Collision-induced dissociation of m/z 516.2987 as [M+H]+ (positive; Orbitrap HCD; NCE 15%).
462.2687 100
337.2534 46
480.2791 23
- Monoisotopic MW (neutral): 515.2917
- Elemental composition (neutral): C26H45NO7S
- Interpreted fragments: 480.2791 C26H42NO5S+; 462.2687 C26H40NO4S+; 337.2534 C24H33O+
- Chemotaxonomic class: Steroids and steroid derivatives
- Pathway, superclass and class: Terpenoids; Steroids; Cholane steroids
- Propose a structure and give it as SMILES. CC(CCC(=O)NCCS(=O)(=O)O)C1CCC2C3C(O)CC4CC(O)CCC4(C)C3CC(O)C12C
- Known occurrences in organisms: Homo sapiens
